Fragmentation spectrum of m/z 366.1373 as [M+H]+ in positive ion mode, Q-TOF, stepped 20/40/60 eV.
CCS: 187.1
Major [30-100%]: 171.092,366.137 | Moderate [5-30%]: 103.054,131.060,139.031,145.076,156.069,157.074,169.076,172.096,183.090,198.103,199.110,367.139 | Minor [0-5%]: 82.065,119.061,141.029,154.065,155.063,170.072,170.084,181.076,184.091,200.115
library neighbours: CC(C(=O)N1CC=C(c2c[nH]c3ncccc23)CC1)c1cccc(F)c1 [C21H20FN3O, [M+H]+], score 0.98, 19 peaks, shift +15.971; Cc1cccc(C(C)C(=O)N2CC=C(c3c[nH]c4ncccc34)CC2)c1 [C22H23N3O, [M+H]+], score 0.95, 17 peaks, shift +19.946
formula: C21H20ClN3O
fragments: 198.103 C12H12N3+; 183.090 C12H11N2+; 171.092 C11H11N2+; 169.076 C11H9N2+; 156.069 C10H8N2+; 145.076 C9H9N2+; 139.031 C8H8Cl+; 103.054 C8H7+
smiles: CC(C(=O)N1CC=C(c2c[nH]c3ncccc23)CC1)c1cccc(Cl)c1
